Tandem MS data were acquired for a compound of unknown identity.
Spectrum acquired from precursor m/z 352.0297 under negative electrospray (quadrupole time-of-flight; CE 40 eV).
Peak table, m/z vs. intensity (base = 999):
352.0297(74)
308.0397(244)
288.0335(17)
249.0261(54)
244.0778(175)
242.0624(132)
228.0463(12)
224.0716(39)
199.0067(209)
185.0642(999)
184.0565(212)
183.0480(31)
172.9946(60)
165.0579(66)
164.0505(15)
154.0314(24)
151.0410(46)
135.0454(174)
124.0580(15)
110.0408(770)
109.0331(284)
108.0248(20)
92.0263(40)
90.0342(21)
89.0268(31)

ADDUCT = [M-H]-
FORMULA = C15H12FNO6S
SMILES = COC(=O)c1cccc(S(=O)(=O)Nc2ccc(F)c(C(=O)O)c2)c1
NAME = 2-fluoro-5-[3-(methoxycarbonyl)benzenesulfonamido]benzoic acid
